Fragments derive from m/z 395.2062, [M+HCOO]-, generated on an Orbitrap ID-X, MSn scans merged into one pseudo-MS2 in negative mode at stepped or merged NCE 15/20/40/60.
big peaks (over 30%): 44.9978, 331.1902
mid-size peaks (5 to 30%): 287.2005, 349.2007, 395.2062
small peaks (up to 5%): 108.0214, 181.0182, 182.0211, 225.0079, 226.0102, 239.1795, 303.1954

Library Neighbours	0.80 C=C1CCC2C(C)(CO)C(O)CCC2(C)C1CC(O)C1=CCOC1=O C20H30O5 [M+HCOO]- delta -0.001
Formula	C20H30O5
Neutral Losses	CH2O2 (formic acid from the adduct) to 349.2007
Class	Lactones / Gamma butyrolactones
Np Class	Terpenoids / Diterpenoids / Labdane diterpenoids
Smiles	C=C1CCC2C(C)(CO)C(O)CCC2(C)C1CC=C1C(=O)OCC1O
Name	Andrographolide
